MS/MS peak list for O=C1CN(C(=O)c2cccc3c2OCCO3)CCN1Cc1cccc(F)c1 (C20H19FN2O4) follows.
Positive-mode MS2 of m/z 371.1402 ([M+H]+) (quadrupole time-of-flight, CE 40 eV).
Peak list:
LARGE (over 30%): [163.0397]
MEDIUM (5 to 30%): [109.0457 [C7H6F+], 271.0776]
SMALL (up to 5%): [107.0132 [C6H3O2+], 107.0497]
CCS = 185.9
